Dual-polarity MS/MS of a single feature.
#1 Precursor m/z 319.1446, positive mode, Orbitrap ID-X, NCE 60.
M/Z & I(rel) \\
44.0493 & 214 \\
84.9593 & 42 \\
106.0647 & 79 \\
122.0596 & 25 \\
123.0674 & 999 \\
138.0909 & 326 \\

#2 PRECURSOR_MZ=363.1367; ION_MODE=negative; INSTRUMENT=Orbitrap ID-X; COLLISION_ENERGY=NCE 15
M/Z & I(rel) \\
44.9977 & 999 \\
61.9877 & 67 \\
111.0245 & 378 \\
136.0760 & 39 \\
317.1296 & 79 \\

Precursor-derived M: 318.1373 from 319.1446 as [M+H]+, 318.1385 from 363.1367 as [M+HCOO]-.
{"formula": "C17H19FN2O3", "fragments": "from the [M+HCOO]- precursor, 317.1296 C17H18FN2O3-", "smiles": "O=C(NCCOc1ccc(F)cc1)Nc1cc(C)ccc1OC"}
